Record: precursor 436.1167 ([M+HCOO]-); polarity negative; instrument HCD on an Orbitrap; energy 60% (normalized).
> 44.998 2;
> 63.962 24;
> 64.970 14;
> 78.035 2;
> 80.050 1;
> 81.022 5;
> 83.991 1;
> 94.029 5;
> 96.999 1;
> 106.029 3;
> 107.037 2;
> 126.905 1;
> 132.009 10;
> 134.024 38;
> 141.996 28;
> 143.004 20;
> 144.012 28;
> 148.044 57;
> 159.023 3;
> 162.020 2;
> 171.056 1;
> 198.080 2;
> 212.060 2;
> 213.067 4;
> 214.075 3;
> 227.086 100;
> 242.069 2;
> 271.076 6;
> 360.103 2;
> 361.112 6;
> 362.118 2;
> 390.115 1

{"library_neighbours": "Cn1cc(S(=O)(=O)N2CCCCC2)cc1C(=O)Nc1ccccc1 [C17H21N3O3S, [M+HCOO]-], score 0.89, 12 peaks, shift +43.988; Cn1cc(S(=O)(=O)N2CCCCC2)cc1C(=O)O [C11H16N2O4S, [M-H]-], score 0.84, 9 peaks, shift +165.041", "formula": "C18H21N3O5S", "fragments": "227.086 C10H15N2O2S-; 148.044 C5H10NO2S-; 144.012 C5H6NO2S-; 143.004 C5H5NO2S-; 141.996 C5H4NO2S-; 134.024 C7H4NO2-; 64.970 HO2S-; 63.962 O2S-", "rdbe": "10", "groups": "amide; sulfonamide; benzene ring; piperidine", "smiles": "C1CCN(S(=O)(=O)c2cc(C(=O)Nc3ccc4c(c3)OCO4)n(C)c2)CC1"}
